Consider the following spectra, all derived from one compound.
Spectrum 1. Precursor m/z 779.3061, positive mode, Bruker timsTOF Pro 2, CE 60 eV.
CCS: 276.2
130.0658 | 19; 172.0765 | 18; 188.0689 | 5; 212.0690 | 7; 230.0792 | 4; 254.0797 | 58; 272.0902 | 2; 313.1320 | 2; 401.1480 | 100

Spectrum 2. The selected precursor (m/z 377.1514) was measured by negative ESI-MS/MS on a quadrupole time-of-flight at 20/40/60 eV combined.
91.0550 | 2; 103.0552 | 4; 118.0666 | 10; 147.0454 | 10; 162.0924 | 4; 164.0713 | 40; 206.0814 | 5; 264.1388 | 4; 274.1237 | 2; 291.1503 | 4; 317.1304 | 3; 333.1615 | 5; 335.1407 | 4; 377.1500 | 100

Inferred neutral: 378.1584 from 779.3061 as [2M+Na]+, 378.1587 from 377.1514 as [M-H]-
{"formula": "C22H22N2O4", "fragments": "from the [M-H]- precursor, 333.1615 C21H21N2O2-; 206.0814 C11H12NO3-; 164.0713 C9H10NO2-; 147.0454 C9H7O2-; 118.0666 C8H8N-", "smiles": "CC(=O)N1C=Cc2ccccc2C1CC(=O)NC(Cc1ccccc1)C(=O)O"}
